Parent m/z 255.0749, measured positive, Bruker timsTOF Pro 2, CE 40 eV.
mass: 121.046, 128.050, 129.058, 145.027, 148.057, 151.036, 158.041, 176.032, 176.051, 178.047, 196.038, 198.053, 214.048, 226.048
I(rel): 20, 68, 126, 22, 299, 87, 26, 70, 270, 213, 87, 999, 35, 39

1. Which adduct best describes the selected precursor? [M+H]+
2. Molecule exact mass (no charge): 254.0667
3. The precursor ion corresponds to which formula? C12H10F3N2O+
4. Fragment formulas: 226.048 C11H7F3NO+; 198.053 C10H7F3N+; 196.038 C10H5F3N+; 178.047 C10H6F2N+; 129.058 C9H7N+
5. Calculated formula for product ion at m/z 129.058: C9H7N+
6. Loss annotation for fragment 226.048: CH3N
7. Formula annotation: C12H9F3N2O
8. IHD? 8
9. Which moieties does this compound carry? amide, benzene ring, pyridine, trifluoromethyl
10. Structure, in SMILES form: CNC(=O)c1cnc2ccccc2c1C(F)(F)F
11. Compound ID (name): N-methyl-4-(trifluoromethyl)quinoline-3-carboxamide
